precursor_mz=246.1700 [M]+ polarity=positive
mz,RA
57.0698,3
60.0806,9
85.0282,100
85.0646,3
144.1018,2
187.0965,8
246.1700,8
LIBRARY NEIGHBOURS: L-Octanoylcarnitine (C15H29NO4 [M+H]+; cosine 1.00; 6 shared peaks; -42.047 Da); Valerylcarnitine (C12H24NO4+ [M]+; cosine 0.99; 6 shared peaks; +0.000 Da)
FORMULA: C12H24NO4+
NEUTRAL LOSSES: C3H9N (trimethylamine) to 187.0965
NP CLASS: Fatty acids; Fatty esters
NAME: isovaleryl-l-carnitine
SMILES: C(C(=O)O)C(C[N+](C)(C)C)OC(=O)CC(C)C
REPORTED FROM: Panax ginseng
INSTRUMENT: Orbitrap ID-X
COLLISION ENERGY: NCE 30
